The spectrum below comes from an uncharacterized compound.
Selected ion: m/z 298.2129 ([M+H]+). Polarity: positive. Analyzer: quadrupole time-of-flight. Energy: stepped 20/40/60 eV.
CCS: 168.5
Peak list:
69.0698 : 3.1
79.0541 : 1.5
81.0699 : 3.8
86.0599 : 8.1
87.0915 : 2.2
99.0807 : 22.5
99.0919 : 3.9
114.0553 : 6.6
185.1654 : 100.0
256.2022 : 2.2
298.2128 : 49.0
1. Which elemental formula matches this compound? C15H27N3O3
2. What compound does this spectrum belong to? N-(1-{4-[(oxan-4-yl)methyl]piperazin-1-yl}-1-oxopropan-2-yl)acetamide
3. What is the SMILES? CC(=O)NC(C)C(=O)N1CCN(CC2CCOCC2)CC1
